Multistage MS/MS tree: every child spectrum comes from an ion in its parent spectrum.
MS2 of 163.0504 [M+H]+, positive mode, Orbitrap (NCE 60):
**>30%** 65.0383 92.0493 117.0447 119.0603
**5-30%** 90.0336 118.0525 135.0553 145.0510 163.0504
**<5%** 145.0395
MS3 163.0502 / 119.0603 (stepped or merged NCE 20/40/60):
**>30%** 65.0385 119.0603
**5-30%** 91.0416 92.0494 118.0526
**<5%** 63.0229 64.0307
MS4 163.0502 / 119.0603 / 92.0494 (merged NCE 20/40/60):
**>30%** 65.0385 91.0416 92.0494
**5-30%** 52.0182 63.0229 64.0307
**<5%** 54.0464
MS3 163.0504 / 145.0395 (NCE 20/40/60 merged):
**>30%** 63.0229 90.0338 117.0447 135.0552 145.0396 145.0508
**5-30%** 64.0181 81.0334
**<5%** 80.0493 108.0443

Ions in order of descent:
C8H7N2O2+, minus CO2 gives C7H7N2+, minus CHN gives C6H6N+
C8H7N2O2+, minus H2O gives C8H5N2O+
{"formula": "C8H6N2O2", "smiles": "O=C(O)c1ccc2nc[nH]c2c1"}
